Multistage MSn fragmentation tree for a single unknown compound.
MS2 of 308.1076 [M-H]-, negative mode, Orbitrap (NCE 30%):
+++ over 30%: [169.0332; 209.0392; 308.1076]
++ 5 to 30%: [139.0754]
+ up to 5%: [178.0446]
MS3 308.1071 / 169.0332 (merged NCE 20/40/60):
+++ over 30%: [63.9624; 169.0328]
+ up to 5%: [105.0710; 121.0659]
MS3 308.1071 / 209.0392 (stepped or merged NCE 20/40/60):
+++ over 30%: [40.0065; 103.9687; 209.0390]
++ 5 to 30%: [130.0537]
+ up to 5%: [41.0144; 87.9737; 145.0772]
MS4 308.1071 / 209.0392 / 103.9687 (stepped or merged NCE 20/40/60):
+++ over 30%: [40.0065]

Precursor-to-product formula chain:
C14H18N3O3S-, minus C6H9N3O gives C8H9O2S-
Q: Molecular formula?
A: C14H19N3O3S
Q: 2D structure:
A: CCc1ccccc1S(=O)(=O)Nc1nnc(C(C)(C)C)o1
